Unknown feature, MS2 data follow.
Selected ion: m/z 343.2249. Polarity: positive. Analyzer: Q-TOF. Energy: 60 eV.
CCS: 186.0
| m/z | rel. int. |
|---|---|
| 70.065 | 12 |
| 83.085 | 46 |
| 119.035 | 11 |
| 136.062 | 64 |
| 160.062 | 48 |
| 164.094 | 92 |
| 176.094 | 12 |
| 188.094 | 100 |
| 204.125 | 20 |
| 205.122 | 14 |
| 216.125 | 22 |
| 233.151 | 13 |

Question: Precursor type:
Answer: [M+H]+
Question: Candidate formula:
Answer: C18H26N6O
Question: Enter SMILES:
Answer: CCn1cnc2c(NC3CCN(C(=O)C4CCCCC4)C3)ncnc21
